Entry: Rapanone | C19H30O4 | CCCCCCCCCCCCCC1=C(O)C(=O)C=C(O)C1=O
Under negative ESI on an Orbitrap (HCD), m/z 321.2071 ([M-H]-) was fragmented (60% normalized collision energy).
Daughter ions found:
41.0033	5	C2HO-
95.0137	7	C5H3O2-
96.0215	57	C5H4O2-
111.0085	9	C5H3O3-
123.0086	23	C6H3O3-
124.0164	100	C6H4O3-
152.0113	85	C7H4O4-
153.0199	5	C7H5O4-
165.0188	14	C8H5O4-
166.0269	24	C8H6O4-
223.2064	7	C15H27O-
293.2119	40	C18H29O3-
321.2068	61	C19H29O4-
